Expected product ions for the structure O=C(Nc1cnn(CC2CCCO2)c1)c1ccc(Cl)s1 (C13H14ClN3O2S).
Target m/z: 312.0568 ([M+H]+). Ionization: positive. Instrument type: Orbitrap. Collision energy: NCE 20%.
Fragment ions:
strong (>30%): 85.065 [C5H9O+] 312.057 [C13H15ClN3O2S+]
medium (5-30%): 43.018 [C2H3O+] 67.054 [C5H7+] 227.999 [C8H7ClN3OS+]
weak (<5%): 57.070 [C4H9+]
